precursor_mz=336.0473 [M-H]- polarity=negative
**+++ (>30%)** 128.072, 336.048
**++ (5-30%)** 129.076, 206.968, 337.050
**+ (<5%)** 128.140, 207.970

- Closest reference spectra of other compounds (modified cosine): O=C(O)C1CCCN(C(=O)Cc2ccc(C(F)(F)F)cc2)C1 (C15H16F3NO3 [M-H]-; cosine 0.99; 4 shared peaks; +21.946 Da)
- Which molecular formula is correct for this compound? C16H16ClNO3S
- Formula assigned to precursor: C16H15ClNO3S-
- Structural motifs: carboxylic acid, amide, benzene ring, piperidine, thiophene, aryl chloride
- Give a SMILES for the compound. O=C(O)C1CCN(C(=O)Cc2csc3ccc(Cl)cc23)CC1
- Which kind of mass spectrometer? Bruker timsTOF Pro 2
- CE: 20 eV
- CCS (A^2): 186.1
